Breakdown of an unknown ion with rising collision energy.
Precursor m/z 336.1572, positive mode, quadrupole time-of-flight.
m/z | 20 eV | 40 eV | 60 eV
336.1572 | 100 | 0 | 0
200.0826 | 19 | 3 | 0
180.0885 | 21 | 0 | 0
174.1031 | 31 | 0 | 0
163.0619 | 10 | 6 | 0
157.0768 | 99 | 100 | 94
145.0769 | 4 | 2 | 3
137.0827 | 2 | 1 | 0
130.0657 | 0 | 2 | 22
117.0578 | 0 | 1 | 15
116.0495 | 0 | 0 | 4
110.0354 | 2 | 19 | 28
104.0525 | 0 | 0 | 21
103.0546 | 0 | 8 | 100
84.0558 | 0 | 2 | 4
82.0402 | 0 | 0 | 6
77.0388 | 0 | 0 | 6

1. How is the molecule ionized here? [M+H]+
2. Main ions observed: 200.0826 C11H10N3O+; 180.0885 C7H10N5O+; 174.1031 C10H12N3+; 163.0619 C7H7N4O+; 157.0768 C10H9N2+; 110.0354 C4H4N3O+
3. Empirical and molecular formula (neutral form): C17H17N7O
4. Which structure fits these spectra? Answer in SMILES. N#CCCn1ccc(NC(=O)NCc2ncc(-c3ccccc3)[nH]2)n1
5. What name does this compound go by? 1-[1-(2-cyanoethyl)-1H-pyrazol-3-yl]-3-[(5-phenyl-1H-imidazol-2-yl)methyl]urea
